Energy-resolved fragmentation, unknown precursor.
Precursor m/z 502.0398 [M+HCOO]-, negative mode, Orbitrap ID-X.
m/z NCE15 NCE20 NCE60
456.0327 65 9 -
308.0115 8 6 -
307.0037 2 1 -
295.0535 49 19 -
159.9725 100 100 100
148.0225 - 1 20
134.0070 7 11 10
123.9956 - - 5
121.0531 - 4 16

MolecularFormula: C22H17Cl2N3O2S
Compound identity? diflapolin
Inferred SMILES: c12ccccc1nc(COc1ccc(NC(=O)Nc3ccc(Cl)c(Cl)c3)c(C)c1)s2
